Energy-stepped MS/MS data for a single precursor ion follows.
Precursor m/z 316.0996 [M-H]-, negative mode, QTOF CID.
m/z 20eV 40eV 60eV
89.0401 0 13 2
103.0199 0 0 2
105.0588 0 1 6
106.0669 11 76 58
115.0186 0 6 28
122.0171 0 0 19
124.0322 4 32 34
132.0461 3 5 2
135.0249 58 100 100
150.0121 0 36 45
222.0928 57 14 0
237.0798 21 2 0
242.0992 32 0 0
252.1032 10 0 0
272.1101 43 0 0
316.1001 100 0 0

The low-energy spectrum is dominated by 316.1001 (C17H15FNO4-), the high-energy spectrum by 135.0249 (C8H4FO-).
Formula	C17H16FNO4
Smiles	COc1ccc(CC(=O)Nc2ccc(C(=O)O)c(C)c2)cc1F
